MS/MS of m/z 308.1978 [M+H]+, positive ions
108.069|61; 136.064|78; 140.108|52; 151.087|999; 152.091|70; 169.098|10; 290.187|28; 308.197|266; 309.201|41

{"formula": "C16H25N3O3", "precursor_ion": "C16H26N3O3+", "fragments": "151.087 C8H11N2O+; 140.108 C8H14NO+; 136.064 C7H8N2O+; 108.069 C6H8N2+", "groups": "carboxylic acid, amide, piperidine, pyrazole", "smiles": "CC(C)c1cc(C(=O)N2CCCCC2CCC(=O)O)nn1C", "instrument": "Bruker timsTOF Pro 2", "collision_energy": "20/40/60 eV combined", "ccs": "174.6"}
